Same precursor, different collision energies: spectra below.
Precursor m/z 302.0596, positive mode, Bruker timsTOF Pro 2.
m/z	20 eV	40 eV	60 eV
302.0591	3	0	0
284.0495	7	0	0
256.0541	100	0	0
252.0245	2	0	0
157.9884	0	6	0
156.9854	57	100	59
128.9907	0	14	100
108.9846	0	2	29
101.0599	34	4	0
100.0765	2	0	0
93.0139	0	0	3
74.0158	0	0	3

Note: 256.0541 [C12H12ClFNO2+] is the top peak at low CE, replaced by 128.9907 [C6H3ClF+] once the energy is high.
Precursor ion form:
[M+H]+
MolecularFormula:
C13H13ClFNO4
Canonical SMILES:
COC1CC(NC(=O)c2cc(Cl)ccc2F)(C(=O)O)C1
